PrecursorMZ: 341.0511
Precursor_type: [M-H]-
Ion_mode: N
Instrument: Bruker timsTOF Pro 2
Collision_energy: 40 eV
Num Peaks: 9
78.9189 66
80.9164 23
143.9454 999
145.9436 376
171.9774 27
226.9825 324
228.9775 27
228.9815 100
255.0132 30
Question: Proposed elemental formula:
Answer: C14H19BrN2O3
Question: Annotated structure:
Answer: CCn1cc(Br)cc1C(=O)N(CC(C)C(=O)O)C1CC1
